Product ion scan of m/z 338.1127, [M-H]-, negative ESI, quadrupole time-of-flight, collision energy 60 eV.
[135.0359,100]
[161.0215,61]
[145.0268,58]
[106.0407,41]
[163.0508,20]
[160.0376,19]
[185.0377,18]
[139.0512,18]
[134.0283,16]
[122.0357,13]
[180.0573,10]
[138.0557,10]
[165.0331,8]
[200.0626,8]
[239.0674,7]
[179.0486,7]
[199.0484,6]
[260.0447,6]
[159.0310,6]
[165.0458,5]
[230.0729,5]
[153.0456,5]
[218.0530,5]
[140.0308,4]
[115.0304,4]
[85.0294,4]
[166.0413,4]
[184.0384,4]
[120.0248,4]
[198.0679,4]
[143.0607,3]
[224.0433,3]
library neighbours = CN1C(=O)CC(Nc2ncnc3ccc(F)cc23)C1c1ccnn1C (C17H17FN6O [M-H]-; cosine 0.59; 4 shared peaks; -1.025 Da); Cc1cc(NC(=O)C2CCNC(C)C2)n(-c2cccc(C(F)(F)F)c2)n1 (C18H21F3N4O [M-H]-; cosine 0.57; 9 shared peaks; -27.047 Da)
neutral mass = 339.1195
formula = C16H16F3N3O2
precursor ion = C16H15F3N3O2-
fragments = 260.0447 C13H5F3N3-; 230.0729 C12H9FN3O-; 200.0626 C11H7FN3-; 163.0508 C8H7N2O2-; 153.0456 C10H5N2-; 145.0268 C7H4F3-; 122.0357 C5H4N3O-; 106.0407 C5H4N3-
smiles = Cc1cc(NC(=O)C2CCOC2)n(-c2ccccc2C(F)(F)F)n1
name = N-{3-methyl-1-[2-(trifluoromethyl)phenyl]-1H-pyrazol-5-yl}oxolane-3-carboxamide
